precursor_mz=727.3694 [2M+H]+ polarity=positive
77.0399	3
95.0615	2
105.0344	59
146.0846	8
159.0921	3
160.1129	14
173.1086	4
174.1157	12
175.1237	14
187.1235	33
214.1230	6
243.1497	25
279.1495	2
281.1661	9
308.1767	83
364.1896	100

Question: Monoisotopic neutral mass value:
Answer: 363.1808
Question: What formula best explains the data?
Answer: C19H21N7O
Question: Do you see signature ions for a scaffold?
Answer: 105.0344 = benzoyl; 77.0399 = phenyl
Question: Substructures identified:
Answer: amide, benzene ring, pyrrolidine
Question: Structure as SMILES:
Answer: O=C(NCC12CCCC1CN(c1ccc3nnnn3n1)C2)c1ccccc1
Question: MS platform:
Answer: Bruker timsTOF Pro 2
Question: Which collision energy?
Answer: 60 eV
Question: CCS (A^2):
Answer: 264.1
